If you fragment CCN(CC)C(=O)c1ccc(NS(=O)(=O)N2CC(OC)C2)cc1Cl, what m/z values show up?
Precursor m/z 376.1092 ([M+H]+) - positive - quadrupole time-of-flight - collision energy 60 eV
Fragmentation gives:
strong (>30%): 123.995 [C6H3ClN+] 133.040 151.990 [C7H3ClNO+] 154.006 [C7H5ClNO+] 161.072 [C9H9N2O+]
medium (5-30%): 90.034 [C6H4N+] 105.045 118.029 [C7H4NO+] 132.032 133.076 147.092
Ion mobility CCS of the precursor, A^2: 189.5
